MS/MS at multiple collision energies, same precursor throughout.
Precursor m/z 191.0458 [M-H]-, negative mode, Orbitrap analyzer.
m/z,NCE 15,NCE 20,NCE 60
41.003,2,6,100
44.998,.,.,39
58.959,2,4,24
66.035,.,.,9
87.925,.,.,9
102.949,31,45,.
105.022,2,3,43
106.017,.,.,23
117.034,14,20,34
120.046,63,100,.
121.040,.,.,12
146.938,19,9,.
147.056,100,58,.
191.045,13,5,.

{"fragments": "147.056 C8H7N2O-; 44.998 CHO2-", "formula": "C9H8N2O3", "smiles": "Cn1cc(-c2ccoc2C(=O)O)cn1"}
